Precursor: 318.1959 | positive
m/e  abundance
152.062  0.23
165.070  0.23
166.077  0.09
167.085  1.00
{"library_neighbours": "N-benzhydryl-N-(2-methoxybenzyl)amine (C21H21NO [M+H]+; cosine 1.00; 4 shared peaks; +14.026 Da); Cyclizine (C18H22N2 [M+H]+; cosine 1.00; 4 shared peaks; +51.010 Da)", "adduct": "[M+H]+", "formula": "C21H23N3", "precursor_ion": "C21H24N3+", "groups": "tertiary amine; benzene ring; pyrazole", "smiles": "Cc1cnn(CC2CN(C(c3ccccc3)c3ccccc3)C2)c1", "instrument": "Orbitrap ID-X", "collision_energy": "NCE 60"}
